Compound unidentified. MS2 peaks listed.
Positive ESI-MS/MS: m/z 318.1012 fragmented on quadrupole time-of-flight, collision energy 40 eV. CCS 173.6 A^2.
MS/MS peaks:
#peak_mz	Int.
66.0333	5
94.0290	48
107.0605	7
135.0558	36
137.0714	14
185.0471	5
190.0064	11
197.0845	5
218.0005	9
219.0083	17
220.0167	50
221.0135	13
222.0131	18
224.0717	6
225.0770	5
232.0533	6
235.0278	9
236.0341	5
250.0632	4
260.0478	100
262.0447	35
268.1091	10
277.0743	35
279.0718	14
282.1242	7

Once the [M+H]+ adduct is accounted for, M = 318.1012 - 1.0073 = 317.0939 Da.
Even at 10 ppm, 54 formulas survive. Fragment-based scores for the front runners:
C11H19ClF3N3S -0.3 ppm, 67%
C9H16ClN9S +0.4 ppm, 70%
C11H13F2N5O4 +1.1 ppm, 70%
C16H16ClN3O2 +2.6 ppm, 80%
C15H16N3O3P +3.1 ppm, 73%
m/z 282.1242 fits C16H16ClN3O2 (as C16H16N3O2+) and rules out C15H16N3O3P.
We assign C16H16ClN3O2, which fits the MS/MS peaks best (+2.6 ppm; RDBE = 10).
Consistent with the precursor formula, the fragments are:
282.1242 C16H16N3O2+, loss of hydrogen chloride (ClH)
268.1091 C15H14N3O2+, loss of CH3Cl
190.0064 C10H5ClNO+, loss of C6H12N2O
137.0714 C7H9N2O+, loss of C9H8ClNO
135.0558 C7H7N2O+, loss of C9H10ClNO
107.0605 C6H7N2+, loss of C10H10ClNO2
66.0333 C4H4N+, loss of C12H13ClN2O2
Interpreted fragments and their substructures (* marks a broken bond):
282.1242 *c1cccc2c1OC(C)CN2C(=O)c1cnc(C)nc1C
137.0714 *C(=O)c1cnc(C)nc1C
135.0558 *C(=O)c1cnc(C)nc1C
107.0605 *c1cnc(C)nc1C
Note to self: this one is Cc1ncc(C(=O)N2CC(C)Oc3c(Cl)cccc32)c(C)n1, C16H16ClN3O2.
